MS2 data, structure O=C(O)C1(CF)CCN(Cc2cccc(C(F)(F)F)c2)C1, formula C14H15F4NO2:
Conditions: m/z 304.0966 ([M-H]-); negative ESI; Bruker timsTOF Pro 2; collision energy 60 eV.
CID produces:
No.|peak_mz|Height|ion
1|94.0646|85|C6H8N-
2|105.0149|29|C7H2F-
3|145.0271|999|C7H4F3-
4|151.0549|69|
5|154.0684|39|
6|180.0809|122|
7|181.0882|56|
8|184.0392|81|
CCS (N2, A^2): 191.9
